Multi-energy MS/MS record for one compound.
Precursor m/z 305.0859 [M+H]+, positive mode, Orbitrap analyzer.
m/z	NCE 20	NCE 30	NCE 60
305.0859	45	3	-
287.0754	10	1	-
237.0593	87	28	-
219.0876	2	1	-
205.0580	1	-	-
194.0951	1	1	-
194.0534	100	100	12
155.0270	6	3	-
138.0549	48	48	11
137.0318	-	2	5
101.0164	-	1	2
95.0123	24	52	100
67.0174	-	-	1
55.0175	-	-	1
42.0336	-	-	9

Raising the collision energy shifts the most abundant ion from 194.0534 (C6H7F3N3O+) to 95.0123 (C5H3O2+).
1. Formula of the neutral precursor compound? C11H11F3N4O3
2. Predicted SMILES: Cn1c(C(F)(F)F)nn(CCNC(=O)c2ccco2)c1=O
